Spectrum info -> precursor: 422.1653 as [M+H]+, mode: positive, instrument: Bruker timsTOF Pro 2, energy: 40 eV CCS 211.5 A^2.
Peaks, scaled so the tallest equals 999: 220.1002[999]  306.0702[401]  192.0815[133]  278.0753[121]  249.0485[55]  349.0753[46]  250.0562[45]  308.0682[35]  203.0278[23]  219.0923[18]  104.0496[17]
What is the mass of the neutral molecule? 421.1572
Possible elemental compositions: C20H17F2N9 (+1.2 ppm), C22H23N5O2S (+1.8 ppm), C14H27N7O4S2 (+3.4 ppm), C17H29ClF4NO2P (+4.7 ppm), C16H23ClF3N7O (-5.8 ppm); 157 CHNOPSFCl formulas within 10 ppm
What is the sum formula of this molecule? C22H23N5O2S
Write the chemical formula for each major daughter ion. 306.0702 C17H12N3OS+, 278.0753 C16H12N3S+, 249.0485 C15H9N2S+
Groups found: amide, imide, urea, thioether, benzene ring
Name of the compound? 3-tert-butyl-1-{2-[(5,6-diphenyl-1,2,4-triazin-3-yl)sulfanyl]acetyl}urea
Compound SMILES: CC(C)(C)NC(=O)NC(=O)CSc1nnc(-c2ccccc2)c(-c2ccccc2)n1
